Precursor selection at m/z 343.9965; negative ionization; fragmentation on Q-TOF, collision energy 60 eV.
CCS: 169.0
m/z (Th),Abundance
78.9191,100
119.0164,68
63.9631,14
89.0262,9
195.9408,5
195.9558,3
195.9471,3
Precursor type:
[M-H]-
So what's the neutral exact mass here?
345.0034
What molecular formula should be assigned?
C13H16BrNO3S
Best-matching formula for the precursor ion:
C13H15BrNO3S-
Exercise: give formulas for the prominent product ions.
195.9408 C7H3BrNO-, 119.0164 C4H7O2S-, 78.9191 Br-, 63.9631 O2S-
Structural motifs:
sulfonamide, benzene ring, aryl bromide
Output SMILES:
CC1(S(=O)(=O)NC2CCOc3c(Br)cccc32)CC1
